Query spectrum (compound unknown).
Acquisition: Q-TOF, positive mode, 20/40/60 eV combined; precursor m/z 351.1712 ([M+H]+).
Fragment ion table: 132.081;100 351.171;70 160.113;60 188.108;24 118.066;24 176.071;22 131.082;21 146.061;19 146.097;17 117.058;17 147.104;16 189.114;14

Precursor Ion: C21H23N2O3+
Formula: C21H22N2O3
Groups: amide; lactam; benzene ring
Smiles: CC1CCc2ccccc2N1C(=O)COc1ccc2c(c1)NC(=O)CC2
Name: 7-[2-(2-methyl-1,2,3,4-tetrahydroquinolin-1-yl)-2-oxoethoxy]-1,2,3,4-tetrahydroquinolin-2-one
